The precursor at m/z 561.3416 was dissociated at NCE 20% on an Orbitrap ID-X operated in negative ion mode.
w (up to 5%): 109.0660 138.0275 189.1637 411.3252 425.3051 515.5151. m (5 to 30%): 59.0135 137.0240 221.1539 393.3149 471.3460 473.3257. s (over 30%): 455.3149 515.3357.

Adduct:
[M+HCOO]-
Monoisotopic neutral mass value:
516.3451
Best-fit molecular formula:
C31H48O6
Molecular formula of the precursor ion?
C32H49O8-
Which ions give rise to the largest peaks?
515.3357 C31H47O6-, 473.3257 C29H45O5-, 471.3460 C30H47O4-, 455.3149 C29H43O4-, 393.3149 C28H41O-, 221.1539 C14H21O2-, 137.0240 C7H5O3-, 59.0135 C2H3O2-
What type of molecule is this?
Steroid esters
To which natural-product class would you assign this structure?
Terpenoids > Triterpenoids
Proposed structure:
CC(=O)OC1CC2(C)C(CC(O)C3C4(C)CCC(O)C(C)C4CCC32C)C1=C(CCC=C(C)C)C(=O)O
Name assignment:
fusidic acid
Known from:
Escherichia coli
